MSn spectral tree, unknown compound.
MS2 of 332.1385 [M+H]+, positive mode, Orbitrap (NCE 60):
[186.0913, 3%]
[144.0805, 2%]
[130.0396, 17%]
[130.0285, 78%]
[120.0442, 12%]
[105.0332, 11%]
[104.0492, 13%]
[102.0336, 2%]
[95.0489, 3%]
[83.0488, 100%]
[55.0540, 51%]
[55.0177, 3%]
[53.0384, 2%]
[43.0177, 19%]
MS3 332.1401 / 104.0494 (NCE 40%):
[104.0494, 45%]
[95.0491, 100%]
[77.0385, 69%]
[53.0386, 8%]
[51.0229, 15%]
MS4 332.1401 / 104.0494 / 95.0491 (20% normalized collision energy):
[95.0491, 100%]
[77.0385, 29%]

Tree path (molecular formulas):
C20H18N3O2+, minus C13H12N2O2 gives C7H6N+
What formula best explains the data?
C20H17N3O2
Structure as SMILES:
Cc1oc(-c2ccccc2)nc1CCNC(=O)c1cccc(C#N)c1
